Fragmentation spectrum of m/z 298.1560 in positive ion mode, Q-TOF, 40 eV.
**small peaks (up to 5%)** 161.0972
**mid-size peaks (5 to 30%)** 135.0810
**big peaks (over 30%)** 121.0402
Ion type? [M+H]+. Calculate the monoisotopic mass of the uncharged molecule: 297.1477. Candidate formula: C17H19N3O2. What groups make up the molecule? methoxy; urea; benzene ring; pyridine. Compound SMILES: COc1ccc2c(c1)CCCN(C(=O)Nc1cccnc1)C2.
